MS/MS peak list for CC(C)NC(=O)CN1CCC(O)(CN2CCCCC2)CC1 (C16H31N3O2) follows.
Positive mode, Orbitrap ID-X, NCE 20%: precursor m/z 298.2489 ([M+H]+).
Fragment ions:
strong (>30%): 213.160 298.249
medium (5-30%): 150.128 195.149 197.165 280.239
weak (<5%): 143.118 152.143
